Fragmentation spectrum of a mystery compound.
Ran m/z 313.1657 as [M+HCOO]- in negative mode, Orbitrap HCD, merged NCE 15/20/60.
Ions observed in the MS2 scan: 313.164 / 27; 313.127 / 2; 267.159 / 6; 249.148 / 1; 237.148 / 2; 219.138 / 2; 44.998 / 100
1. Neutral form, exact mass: 268.1675
2. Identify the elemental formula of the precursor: C16H25O6-
3. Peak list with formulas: 44.998 CHO2-
4. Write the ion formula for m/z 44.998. CHO2-
5. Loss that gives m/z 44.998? C15H24O4
6. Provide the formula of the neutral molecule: C15H24O4
7. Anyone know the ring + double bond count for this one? 4
8. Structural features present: alcohol
9. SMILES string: C1(C)(C)CC2C(C1)C1(C)CC13C(O)OCC3(O)C2O
